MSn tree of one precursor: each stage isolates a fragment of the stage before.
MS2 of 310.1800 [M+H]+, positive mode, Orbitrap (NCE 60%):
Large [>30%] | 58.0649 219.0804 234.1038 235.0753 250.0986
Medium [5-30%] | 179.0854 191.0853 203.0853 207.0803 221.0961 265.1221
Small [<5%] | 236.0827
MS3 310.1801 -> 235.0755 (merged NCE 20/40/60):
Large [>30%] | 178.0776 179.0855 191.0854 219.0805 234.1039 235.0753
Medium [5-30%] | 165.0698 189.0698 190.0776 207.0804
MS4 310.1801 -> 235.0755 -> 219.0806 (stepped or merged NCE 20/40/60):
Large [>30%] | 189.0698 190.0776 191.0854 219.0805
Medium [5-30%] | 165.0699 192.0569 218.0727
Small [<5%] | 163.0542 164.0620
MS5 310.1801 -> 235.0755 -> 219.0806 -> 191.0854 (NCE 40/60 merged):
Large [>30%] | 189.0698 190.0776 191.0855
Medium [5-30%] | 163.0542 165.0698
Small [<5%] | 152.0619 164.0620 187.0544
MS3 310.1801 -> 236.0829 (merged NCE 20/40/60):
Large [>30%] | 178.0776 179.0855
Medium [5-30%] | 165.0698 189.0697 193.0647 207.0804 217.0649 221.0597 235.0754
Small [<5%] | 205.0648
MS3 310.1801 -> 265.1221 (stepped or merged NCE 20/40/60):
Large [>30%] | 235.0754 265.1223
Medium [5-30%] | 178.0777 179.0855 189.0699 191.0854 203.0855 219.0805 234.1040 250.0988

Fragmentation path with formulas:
C20H24NO2+ -(C4H13N)-> C16H11O2+ -(O)-> C16H11O+ -(CO)-> C15H11+
C20H24NO2+ -(C4H12N)-> C16H12O2+
C20H24NO2+ -(C2H7N)-> C18H17O2+
Assigned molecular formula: C20H23NO2. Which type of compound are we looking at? Alkaloids and derivatives / 6,6a-secoaporphines. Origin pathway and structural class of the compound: Alkaloids / Tyrosine alkaloids. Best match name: Atherosperminine. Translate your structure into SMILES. c12c(OC)c(OC)cc(CCN(C)C)c1ccc1ccccc12.
